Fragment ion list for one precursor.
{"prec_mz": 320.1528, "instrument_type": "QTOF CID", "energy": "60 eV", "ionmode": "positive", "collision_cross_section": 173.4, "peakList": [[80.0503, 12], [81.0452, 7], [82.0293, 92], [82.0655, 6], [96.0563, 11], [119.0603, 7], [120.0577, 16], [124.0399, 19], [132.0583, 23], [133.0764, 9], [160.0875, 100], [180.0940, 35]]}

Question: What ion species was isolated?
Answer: [M+H]+
Question: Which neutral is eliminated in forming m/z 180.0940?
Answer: C6H8N2O2
Question: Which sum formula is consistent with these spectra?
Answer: C15H18FN5O2
Question: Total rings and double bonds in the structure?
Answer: 9
Question: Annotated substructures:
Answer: amide, aniline nitrogen, pyrrolidine
Question: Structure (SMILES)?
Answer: Cc1noc(C)c1C(=O)NCC1CC(F)CN1c1cccnn1
